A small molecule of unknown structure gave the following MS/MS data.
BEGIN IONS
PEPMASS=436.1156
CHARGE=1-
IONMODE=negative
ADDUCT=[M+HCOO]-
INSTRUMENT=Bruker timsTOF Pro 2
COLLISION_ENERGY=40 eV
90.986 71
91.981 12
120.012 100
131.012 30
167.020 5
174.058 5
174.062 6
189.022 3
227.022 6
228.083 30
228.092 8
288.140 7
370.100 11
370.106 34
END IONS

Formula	C16H20F3N3O3S
Smiles	O=C(NCc1c(F)cc(F)cc1F)N1CCC(N2CCCS2(=O)=O)CC1
